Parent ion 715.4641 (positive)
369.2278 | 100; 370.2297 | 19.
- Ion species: [2M+Na]+
- Formula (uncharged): C19H30N4O2
- MS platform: Bruker timsTOF Pro 2
- Energy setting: 20 eV
- Collision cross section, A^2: 257.3
